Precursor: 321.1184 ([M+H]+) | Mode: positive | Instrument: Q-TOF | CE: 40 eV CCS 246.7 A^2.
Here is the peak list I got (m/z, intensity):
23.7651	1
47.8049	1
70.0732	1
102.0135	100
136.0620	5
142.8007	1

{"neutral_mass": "320.1107", "precursor_ion": "C15H18FN4OS+", "fragments": "102.0135 C2H4N3S+", "formula": "C15H17FN4OS", "groups": "urea, benzene ring, aryl fluoride", "name": "3-{[1-(4-fluorophenyl)cyclopentyl]methyl}-1-(1,3,4-thiadiazol-2-yl)urea", "smiles": "O=C(NCC1(c2ccc(F)cc2)CCCC1)Nc1nncs1"}
